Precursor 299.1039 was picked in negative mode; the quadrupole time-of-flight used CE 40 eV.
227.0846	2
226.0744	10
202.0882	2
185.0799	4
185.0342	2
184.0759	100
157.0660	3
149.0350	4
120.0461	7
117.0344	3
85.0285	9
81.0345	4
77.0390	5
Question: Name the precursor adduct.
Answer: [M-H]-
Question: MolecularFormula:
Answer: C16H16N2O4
Question: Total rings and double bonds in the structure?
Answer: 10
Question: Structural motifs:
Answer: carboxylic acid; amide; benzene ring
Question: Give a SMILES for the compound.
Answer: CC(NC(=O)c1nc(-c2ccccc2)oc1C1CC1)C(=O)O
